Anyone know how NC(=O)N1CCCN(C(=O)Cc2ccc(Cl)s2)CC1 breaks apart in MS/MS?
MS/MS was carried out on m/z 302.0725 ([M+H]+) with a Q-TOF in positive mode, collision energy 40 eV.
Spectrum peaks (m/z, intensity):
ProductMz | Relative % | ion
84.0816 | 8.2 | C5H10N+
97.0766 | 2.6 | C5H9N2+
99.0560 | 3.8 | C4H7N2O+
99.0924 | 3.6 | C5H11N2+
101.1076 | 10.4 | C5H13N2+
127.0871 | 33.9 | C6H11N2O+
130.9721 | 100.0 | C5H4ClS+
158.9676 | 2.3 | C6H4ClOS+
285.0484 | 3.4 | C12H14ClN2O2S+
CCS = 159.5
